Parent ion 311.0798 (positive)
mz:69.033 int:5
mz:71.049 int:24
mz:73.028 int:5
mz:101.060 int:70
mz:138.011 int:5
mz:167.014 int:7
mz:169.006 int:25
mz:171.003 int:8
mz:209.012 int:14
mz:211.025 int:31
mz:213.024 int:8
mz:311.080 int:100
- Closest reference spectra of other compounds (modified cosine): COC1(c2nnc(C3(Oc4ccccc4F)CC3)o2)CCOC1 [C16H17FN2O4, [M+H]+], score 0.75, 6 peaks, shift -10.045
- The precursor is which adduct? [M+H]+
- Mass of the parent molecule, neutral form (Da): 310.0720
- Elemental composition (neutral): C14H15ClN2O4
- Annotated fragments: 209.012 C9H6ClN2O2+, 101.060 C5H9O2+, 71.049 C4H7O+
- Which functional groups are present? methoxy; benzene ring; aryl chloride
- Proposed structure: COc1cccc(Cl)c1-c1nnc(C2(OC)CCOC2)o1
- Instrument: Bruker timsTOF Pro 2
- Collision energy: 20/40/60 eV combined
- Collision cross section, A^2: 165.8
